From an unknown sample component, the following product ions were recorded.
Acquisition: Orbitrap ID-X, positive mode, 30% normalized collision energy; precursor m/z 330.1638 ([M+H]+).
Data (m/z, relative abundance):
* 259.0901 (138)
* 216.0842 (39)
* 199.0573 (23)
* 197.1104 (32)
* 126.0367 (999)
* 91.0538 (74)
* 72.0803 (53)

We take [M+H]+, so the intact neutral weighs 330.1638 - 1.0073 = 329.1565 Da.
We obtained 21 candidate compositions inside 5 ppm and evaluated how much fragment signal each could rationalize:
C18H23N3OS +1.0 ppm, 100%
C8H21F2N9OS +2.2 ppm, 95%
C15H24FN3O2S -2.4 ppm, 85%
C16H28NO2PS -4.0 ppm, 93%
C17H28ClNOS -4.5 ppm, 83%
Consensus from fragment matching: C18H23N3OS (+1.0 ppm error, RDBE 9).
Interpretation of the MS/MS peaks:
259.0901 C14H15N2OS+, loss of pyrrolidine (C4H9N)
197.1104 C10H17N2S+, loss of C8H7NO
126.0367 C6H8NS+, loss of C12H16N2O
91.0538 C7H7+, loss of C11H17N3OS; benzyl/tropylium
72.0803 C4H10N+, loss of C14H14N2OS
Structural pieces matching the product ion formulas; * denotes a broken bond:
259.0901 *C(CNC(=O)NCc1ccccc1)c1ccsc1
197.1104 *NCC(c1ccsc1)N1CCCC1
126.0367 *NCC(*)c1ccsc1
91.0538 *Cc1ccccc1
Everything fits O=C(NCc1ccccc1)NCC(c1ccsc1)N1CCCC1, a C18H23N3OS molecule.
